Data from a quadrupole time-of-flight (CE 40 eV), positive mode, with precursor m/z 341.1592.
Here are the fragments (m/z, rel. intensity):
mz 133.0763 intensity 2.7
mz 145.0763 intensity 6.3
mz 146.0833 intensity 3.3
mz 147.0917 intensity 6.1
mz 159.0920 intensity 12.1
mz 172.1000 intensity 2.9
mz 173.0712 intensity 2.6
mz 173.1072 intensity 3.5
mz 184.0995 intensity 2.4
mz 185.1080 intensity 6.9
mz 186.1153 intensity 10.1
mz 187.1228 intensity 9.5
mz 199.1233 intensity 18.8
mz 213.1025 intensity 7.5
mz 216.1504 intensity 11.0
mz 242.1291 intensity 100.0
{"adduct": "[M+H]+", "formula": "C16H19F3N4O", "rdbe": "8", "smiles": "Cc1ccc2[nH]c(C3CCCN(C(=O)NCC(F)(F)F)C3)nc2c1"}
